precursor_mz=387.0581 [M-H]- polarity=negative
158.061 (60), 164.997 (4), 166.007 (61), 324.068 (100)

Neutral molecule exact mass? 388.0648
Neutral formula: C19H17ClN2O3S
Which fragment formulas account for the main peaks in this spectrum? 324.068 C18H14NO3S-, 166.007 C8H5ClNO-, 158.061 C10H8NO-
Substructure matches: amide, benzene ring, pyridine, furan, aryl chloride
Candidate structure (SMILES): Cc1nc(-c2ccco2)ccc1C(=O)Nc1ccc(Cl)c(CS(C)=O)c1
MS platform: Bruker timsTOF Pro 2
CE: 40 eV
Collision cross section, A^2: 197.0
